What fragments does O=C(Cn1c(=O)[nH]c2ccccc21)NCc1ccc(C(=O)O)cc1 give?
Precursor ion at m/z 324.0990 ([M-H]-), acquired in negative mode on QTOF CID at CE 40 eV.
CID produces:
m/z	RelativeIntensity
117.0459	0.30
132.0323	0.13
133.0411	0.27
145.0413	1.00
147.0564	0.20
